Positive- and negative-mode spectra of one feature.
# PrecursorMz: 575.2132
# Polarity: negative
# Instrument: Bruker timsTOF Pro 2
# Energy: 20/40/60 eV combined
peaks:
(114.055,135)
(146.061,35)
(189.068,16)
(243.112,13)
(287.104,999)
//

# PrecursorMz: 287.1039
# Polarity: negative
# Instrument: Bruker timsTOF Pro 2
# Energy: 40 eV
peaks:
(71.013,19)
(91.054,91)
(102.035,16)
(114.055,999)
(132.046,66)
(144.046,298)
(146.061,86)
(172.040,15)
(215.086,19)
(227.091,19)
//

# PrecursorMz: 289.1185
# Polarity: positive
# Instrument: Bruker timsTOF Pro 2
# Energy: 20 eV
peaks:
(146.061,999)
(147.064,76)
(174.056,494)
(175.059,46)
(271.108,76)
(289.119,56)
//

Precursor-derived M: 288.1102 from 575.2132 as [2M-H]-, 288.1112 from 287.1039 as [M-H]-, 288.1112 from 289.1185 as [M+H]+.
Q: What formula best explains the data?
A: C15H16N2O4
Q: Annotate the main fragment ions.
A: from the [M-H]- precursor, 146.061 C9H8NO-, 144.046 C9H6NO-, 132.046 C8H6NO-, 114.055 C5H8NO2-, 91.054 C7H7-
Q: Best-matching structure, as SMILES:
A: N(C(=O)CN1Cc2ccccc2C1=O)C1CC(C(=O)O)C1
Q: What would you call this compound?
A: (1s,3s)-3-[2-(1-oxo-2,3-dihydro-1H-isoindol-2-yl)acetamido]cyclobutane-1-carboxylic acid
